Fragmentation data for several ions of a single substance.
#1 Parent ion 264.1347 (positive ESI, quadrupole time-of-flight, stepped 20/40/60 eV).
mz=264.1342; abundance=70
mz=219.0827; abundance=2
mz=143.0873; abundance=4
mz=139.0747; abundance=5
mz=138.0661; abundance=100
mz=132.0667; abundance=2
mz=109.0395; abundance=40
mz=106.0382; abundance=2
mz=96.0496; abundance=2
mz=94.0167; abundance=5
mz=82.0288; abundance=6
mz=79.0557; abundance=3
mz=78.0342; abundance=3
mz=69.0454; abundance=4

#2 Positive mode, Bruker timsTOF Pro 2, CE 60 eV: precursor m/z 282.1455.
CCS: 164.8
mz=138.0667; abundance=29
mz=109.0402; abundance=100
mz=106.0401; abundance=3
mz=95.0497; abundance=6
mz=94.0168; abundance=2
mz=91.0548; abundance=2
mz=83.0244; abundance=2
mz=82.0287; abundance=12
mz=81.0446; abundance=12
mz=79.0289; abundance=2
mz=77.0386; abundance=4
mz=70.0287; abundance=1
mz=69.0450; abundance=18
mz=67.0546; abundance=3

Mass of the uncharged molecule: 281.1380 from 264.1347 as [M+H-H2O]+; 281.1382 from 282.1455 as [M+H]+.
{"formula": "C13H19N3O4", "fragments": "from the [M+H]+ precursor, 138.0667 C6H8N3O+; 109.0402 C5H5N2O+; 82.0287 C4H4NO+; 81.0446 C4H5N2+; 69.0450 C3H5N2+", "smiles": "O=C(O)C(CNc1nccc(OC)n1)C1CCOCC1", "name": "3-[(4-methoxypyrimidin-2-yl)amino]-2-(oxan-4-yl)propanoic acid"}
